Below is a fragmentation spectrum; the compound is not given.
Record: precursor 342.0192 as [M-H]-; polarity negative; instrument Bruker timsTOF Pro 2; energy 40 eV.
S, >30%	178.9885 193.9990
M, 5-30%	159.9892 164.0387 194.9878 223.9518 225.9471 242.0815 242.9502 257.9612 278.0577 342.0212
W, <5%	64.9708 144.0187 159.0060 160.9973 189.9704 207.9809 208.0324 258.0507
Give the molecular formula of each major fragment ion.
257.9612 C7H4ClF3NO2S-; 242.9502 C7H3ClF3O2S-; 223.9518 C7H3ClF2O2S-; 178.9885 C7H3ClF3-; 164.0387 C5H10NO3S-
State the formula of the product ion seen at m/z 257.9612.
C7H4ClF3NO2S-
Which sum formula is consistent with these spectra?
C12H13ClF3NO3S
Unsaturation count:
5
Contained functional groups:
sulfonamide, benzene ring, trifluoromethyl, aryl chloride
Suggested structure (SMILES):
O=S(=O)(NCC1CCOC1)c1ccc(Cl)c(C(F)(F)F)c1
